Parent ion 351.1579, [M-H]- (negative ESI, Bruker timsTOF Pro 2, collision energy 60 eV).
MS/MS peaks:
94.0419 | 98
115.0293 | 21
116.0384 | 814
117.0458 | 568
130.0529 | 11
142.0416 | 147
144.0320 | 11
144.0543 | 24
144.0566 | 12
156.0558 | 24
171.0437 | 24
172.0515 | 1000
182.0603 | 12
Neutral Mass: 352.1648
Formula: C18H20N6O2
Rdbe: 12
Smiles: COC1CC(CNC(=O)c2ccc3[nH]ncc3c2)N(c2ccncn2)C1
Name: N-{[(2R,4R)-4-methoxy-1-(pyrimidin-4-yl)pyrrolidin-2-yl]methyl}-1H-indazole-5-carboxamide
